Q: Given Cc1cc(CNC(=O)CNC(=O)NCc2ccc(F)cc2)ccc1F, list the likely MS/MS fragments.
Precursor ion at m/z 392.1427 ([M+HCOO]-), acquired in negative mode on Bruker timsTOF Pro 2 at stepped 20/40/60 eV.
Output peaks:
109.045:9 195.093:100 221.073:4 346.137:39
CCS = 189.7
